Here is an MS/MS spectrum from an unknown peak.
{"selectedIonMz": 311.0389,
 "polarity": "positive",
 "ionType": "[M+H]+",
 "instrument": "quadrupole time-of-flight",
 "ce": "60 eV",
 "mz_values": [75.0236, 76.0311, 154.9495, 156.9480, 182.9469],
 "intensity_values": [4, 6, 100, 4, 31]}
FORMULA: C13H15BrN2O2
RDBE: 7
GROUPS: amide, benzene ring, piperidine, aryl bromide
SMILES: O=C(N)C1CCN(C(=O)c2ccccc2Br)CC1
